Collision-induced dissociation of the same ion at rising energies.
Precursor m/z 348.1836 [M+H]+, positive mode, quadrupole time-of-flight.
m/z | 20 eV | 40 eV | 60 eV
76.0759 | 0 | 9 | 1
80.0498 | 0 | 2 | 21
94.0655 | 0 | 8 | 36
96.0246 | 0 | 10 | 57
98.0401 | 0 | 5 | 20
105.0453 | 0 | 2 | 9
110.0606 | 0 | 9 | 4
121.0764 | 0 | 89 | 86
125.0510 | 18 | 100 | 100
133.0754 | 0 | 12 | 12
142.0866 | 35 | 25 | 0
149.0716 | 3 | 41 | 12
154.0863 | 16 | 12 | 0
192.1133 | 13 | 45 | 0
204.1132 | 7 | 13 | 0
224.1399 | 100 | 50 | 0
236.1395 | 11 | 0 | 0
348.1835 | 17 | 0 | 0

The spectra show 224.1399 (C11H18N3O2+) as the strongest signal at low energy, with 125.0510 (C6H6FN2+) taking its place at high energy.
For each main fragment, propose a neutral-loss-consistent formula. 236.1395 C12H18N3O2+, 224.1399 C11H18N3O2+, 204.1132 C11H14N3O+, 192.1133 C10H14N3O+, 154.0863 C8H12NO2+, 142.0866 C7H12NO2+, 133.0754 C8H9N2+, 125.0510 C6H6FN2+. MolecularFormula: C17H22FN5O2. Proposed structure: COCCN1C(=O)CC(CNc2ccc(F)cn2)C1c1cnn(C)c1.
